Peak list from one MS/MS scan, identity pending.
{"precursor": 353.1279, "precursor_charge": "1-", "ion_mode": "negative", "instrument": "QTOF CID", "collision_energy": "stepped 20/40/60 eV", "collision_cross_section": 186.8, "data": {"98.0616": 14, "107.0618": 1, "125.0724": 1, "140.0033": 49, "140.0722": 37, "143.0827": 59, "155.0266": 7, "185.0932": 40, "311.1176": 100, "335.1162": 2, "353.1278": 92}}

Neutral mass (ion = [M-H]-): 353.1279 + 1.0073 = 354.1352 Da.
Taking C17H23ClN2O4 from the 76 candidates at 10 ppm (+1.5 ppm error, RDBE 7).
The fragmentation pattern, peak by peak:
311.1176 C15H20ClN2O3-, loss of ketene (C2H2O)
185.0932 C8H13N2O3-, loss of C9H9ClO
155.0266 C8H8ClO-, loss of C9H14N2O3
143.0827 C6H11N2O2-, loss of C11H11ClO2
140.0722 C7H10NO2-, loss of C10H12ClNO2
140.0033 C7H5ClO-, loss of C10H17N2O3
98.0616 C5H8NO-, loss of C12H14ClNO3
Proposed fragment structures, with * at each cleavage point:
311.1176 *N1CCCC(O)(C(=O)NCCc2ccc(OC)cc2Cl)C1
185.0932 *NC(=O)C1(O)CCCN(C(C)=O)C1
155.0266 *Cc1ccc(OC)cc1Cl
143.0827 *NC(=O)C1(O)CCCN(*)C1
The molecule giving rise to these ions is COc1ccc(CCNC(=O)C2(O)CCCN(C(C)=O)C2)c(Cl)c1 (C17H23ClN2O4).
